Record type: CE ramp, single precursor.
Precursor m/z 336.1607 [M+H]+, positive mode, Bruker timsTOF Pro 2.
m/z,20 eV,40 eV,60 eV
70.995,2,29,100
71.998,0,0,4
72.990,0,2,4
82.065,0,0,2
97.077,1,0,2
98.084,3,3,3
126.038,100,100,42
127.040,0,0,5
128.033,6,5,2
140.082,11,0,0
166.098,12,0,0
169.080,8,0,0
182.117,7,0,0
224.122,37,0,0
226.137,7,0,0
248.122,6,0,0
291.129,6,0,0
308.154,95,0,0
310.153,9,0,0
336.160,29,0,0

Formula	C14H21N7OS
Smiles	CCc1nc(CN2CCCN(C(=O)Cn3cnnn3)CC2)cs1
